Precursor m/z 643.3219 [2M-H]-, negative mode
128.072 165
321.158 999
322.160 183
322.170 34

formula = C15H22N4O4
rdbe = 7
smiles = CC(C(=O)N(C)CC(=O)N1CCC(C(=O)O)CC1)n1cccn1
instrument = Bruker timsTOF Pro 2
collision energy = 40 eV
ccs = 251.0
